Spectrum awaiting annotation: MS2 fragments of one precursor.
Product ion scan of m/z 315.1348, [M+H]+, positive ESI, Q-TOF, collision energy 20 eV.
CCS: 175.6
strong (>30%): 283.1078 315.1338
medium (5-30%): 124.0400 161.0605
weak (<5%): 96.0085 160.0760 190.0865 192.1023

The [M+H]+ assignment implies a neutral mass of 315.1348 - 1.0073 = 314.1275 Da.
48 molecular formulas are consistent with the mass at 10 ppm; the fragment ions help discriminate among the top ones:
C10H18N8O2S +0.6 ppm, 100%
C14H19FN2O5 -0.9 ppm, 100%
C17H18N2O4 +2.8 ppm, 100%
C12H19ClN6O2 +5.5 ppm, 100%
Parsimony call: C17H18N2O4 (+2.8 ppm, RDBE 10) beats C10H18N8O2S, which covers the fragments equally but needs more heteroatom kinds.
Explained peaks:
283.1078 C16H15N2O3+, loss of methanol (CH4O)
161.0605 C10H9O2+, loss of C7H10N2O2
124.0400 C6H6NO2+, loss of C11H13NO2
96.0085 C4H2NO2+, loss of C13H17NO2
Structural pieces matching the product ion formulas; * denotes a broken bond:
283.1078 *C(=O)c1cccc2c1CCN(C(=O)c1conc1CC)C2
124.0400 *C(=O)c1conc1CC
96.0085 *C(=O)c1conc1*
Candidate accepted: CCc1nocc1C(=O)N1CCc2c(cccc2C(=O)OC)C1, C17H18N2O4.
